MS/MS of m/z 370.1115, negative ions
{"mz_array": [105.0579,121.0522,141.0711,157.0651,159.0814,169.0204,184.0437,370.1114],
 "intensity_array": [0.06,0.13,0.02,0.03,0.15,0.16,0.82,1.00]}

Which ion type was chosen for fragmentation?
[M-H]-
What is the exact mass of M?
371.1191
Formula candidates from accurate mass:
C20H21NO4S (-1.0 ppm), C19H19FN3O2P (-3.0 ppm), C11H20F2N5O5P (+4.8 ppm), C10H16F3N7O5 (+6.1 ppm), C14H19FN5O4P (+7.8 ppm); 103 CHNOPSFCl formulas within 10 ppm
Determine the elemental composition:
C20H21NO4S
Proposed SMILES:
c1ccc2c(c1)C1(CCO2)CC1C(=O)Nc1cc(C)ccc1S(C)(=O)=O
Instrument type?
Bruker timsTOF Pro 2
CE:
stepped 20/40/60 eV
Collision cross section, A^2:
199.4
